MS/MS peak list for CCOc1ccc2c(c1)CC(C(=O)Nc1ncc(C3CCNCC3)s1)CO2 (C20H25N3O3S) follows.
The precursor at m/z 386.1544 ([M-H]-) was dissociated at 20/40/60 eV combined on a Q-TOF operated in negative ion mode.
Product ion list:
strong (>30%): 386.155 [C20H24N3O3S-] 191.071 [C11H11O3-] 162.032
medium (5-30%): 182.076 [C8H12N3S-] 161.025 97.994 [C3H2N2S-] 134.037
weak (<5%): 148.052 145.029 [C9H5O2-]
